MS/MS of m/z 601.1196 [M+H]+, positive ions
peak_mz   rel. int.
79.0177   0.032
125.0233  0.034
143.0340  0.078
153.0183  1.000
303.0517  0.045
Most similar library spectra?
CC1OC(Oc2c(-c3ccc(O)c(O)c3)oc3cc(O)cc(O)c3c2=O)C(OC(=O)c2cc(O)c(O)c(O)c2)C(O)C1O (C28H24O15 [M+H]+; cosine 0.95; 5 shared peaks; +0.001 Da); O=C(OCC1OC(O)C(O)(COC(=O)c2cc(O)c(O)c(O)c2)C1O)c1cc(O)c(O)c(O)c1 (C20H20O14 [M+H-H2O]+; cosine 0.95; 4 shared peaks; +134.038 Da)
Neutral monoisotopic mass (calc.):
600.1115
Candidate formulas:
C28H24O15 (+1.3 ppm), C33H23ClF6S (+1.7 ppm), C18H25FN6O14S (-1.7 ppm); 521 CHNOPSFCl formulas within 5 ppm
Identify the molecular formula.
C28H24O15
Give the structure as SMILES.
CC1OC(Oc2c(-c3ccc(O)c(O)c3)oc3cc(O)cc(O)c3c2=O)C(O)C(OC(=O)c2cc(O)c(O)c(O)c2)C1O
Which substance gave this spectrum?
3''-Galloylquercitrin
Which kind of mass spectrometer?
Orbitrap ID-X
CE:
60% (normalized)
